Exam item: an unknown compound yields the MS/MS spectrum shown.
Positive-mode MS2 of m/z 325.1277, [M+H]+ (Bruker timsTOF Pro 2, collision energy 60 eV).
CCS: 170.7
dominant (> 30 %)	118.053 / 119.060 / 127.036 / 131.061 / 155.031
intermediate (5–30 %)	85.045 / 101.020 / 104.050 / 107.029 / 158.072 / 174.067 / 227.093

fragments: 227.093 C12H11N4O+, 131.061 C8H7N2+, 119.060 C7H7N2+, 118.053 C7H6N2+, 85.045 C5H6F+
formula: C15H15F3N4O
smiles: CCC(CC(F)(F)F)c1nc(Cn2cnc3ccccc32)no1
